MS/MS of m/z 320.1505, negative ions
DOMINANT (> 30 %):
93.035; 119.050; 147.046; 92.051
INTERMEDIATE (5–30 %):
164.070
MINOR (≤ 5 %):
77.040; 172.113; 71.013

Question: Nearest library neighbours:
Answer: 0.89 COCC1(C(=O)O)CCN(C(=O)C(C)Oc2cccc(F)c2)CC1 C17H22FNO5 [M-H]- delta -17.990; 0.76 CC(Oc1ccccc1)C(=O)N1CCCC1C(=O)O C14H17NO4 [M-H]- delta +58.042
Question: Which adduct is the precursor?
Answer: [M-H]-
Question: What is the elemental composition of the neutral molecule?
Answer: C17H23NO5
Question: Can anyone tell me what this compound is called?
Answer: 4-(methoxymethyl)-1-(2-phenoxypropanoyl)piperidine-4-carboxylic acid
Question: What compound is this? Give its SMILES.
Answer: COCC1(C(=O)O)CCN(C(=O)C(C)Oc2ccccc2)CC1
Question: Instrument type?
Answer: Bruker timsTOF Pro 2
Question: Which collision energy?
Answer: 40 eV
Question: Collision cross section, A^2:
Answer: 181.3
